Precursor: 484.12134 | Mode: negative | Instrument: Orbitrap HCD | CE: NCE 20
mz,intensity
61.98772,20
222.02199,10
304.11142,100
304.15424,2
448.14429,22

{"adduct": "[M+Cl]-", "candidate_formulas": "C23H23N5O3S (-0.5 ppm), C22H31Cl2F2NS (-0.7 ppm), C24H29Cl2NO3 (-1.1 ppm), C18H23F4N5O2S (+2.4 ppm), C23H26ClF2N3S (+3.4 ppm); 107 CHNOPSFCl formulas within 5 ppm", "formula": "C23H23N5O3S", "smiles": "CC1=C(c2ccccc2)S(=O)(=O)N=C1N1CCCN(C(=O)Nc2cccc(C#N)c2)CC1", "name": "N-(3-CYANOPHENYL)-4-(4-METHYL-1,1-DIOXIDO-5-PHENYL-3-ISOTHIAZOLYL)-1,4-DIAZEPANE-1-CARBOXAMIDE"}
